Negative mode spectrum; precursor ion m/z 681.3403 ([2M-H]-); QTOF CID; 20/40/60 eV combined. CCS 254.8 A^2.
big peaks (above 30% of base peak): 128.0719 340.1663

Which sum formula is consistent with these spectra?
C19H23N3O3
Inferred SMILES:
Cc1nn(-c2ccccc2)c(C)c1CC(=O)N1CCC(C)(C(=O)O)C1
